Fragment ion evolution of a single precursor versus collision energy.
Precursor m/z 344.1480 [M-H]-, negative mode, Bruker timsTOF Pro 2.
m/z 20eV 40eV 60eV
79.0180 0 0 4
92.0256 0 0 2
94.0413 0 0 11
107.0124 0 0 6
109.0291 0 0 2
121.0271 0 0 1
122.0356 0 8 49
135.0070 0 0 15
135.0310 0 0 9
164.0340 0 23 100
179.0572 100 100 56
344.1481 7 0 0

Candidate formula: C15H19N7O3
In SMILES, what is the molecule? Cc1nn(C)cc1NC(=O)CCn1cnc2c1c(=O)n(C)c(=O)n2C
Identified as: N-(1,3-dimethyl-1H-pyrazol-4-yl)-3-(1,3-dimethyl-2,6-dioxo-2,3,6,7-tetrahydro-1H-purin-7-yl)propanamide
